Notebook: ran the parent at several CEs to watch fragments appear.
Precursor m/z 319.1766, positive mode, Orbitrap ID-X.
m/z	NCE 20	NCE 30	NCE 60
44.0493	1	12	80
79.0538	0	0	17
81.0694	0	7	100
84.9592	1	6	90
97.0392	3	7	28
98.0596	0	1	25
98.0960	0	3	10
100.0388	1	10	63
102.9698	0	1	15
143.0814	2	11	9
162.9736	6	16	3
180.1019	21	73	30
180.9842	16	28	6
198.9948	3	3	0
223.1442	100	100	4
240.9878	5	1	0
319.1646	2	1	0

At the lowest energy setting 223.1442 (C12H19N2O2+) is the base peak; at the highest, 81.0694 (C6H9+) is.
1. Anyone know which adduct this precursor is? [M+H]+
2. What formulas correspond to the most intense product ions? 223.1442 C12H19N2O2+, 180.1019 C10H14NO2+, 143.0814 C6H11N2O2+, 100.0388 C4H6NO2+, 98.0960 C6H12N+, 98.0596 C5H8NO+, 97.0392 C4H5N2O+, 81.0694 C6H9+
3. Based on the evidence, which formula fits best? C16H22N4O3
4. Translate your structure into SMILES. CN1CC(C(=O)NC2CCC(Oc3ncccn3)CC2)CC1=O
